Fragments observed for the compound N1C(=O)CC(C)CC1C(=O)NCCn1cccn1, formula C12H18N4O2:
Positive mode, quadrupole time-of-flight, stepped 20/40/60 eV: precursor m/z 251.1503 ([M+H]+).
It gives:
mz=69.0337 int=28, mz=72.0445 int=69, mz=112.0761 int=60, mz=112.0876 int=19, mz=165.1031 int=2, mz=183.1133 int=100, mz=251.1505 int=33
